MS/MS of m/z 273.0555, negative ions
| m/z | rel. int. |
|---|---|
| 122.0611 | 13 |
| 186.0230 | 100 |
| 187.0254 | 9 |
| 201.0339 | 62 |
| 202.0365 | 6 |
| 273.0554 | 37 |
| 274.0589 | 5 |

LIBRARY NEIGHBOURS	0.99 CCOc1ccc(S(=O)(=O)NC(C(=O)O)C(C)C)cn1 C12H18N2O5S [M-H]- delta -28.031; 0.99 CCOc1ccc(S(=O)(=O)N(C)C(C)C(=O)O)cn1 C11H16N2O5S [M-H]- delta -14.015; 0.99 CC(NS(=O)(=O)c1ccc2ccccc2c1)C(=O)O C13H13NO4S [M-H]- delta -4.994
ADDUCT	[M-H]-
FORMULA	C10H14N2O5S
GROUPS	carboxylic acid, sulfonamide, pyridine
NAME	(2S)-2-(6-ethoxypyridine-3-sulfonamido)propanoic acid
SMILES	CCOc1ccc(S(=O)(=O)NC(C)C(=O)O)cn1
INSTRUMENT	Bruker timsTOF Pro 2
COLLISION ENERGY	20 eV
CCS	162.1
